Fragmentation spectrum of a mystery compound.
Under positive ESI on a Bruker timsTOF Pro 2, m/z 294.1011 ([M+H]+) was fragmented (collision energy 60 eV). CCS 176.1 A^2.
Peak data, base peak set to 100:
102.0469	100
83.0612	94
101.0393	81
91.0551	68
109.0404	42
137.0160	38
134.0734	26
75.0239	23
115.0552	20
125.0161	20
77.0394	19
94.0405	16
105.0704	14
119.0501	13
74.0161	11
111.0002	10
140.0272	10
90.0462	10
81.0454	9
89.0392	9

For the [M+H]+ case the neutral comes to 294.1011 - 1.0073 = 293.0938 Da.
Formula: C14H16ClN3O2, +2.5 ppm, RDBE 8 (one of 38 candidates at 10 ppm).
Reading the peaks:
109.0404 C5H5N2O+, loss of C9H12ClNO
102.0469 C8H6+, loss of C6H11ClN3O2
101.0393 C8H5+, loss of C6H12ClN3O2
91.0551 C7H7+, loss of C7H10ClN3O2; benzyl/tropylium
83.0612 C4H7N2+, loss of C10H10ClNO2
Formula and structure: C14H16ClN3O2; COCC(NC(=O)c1ccnn1C)c1ccc(Cl)cc1
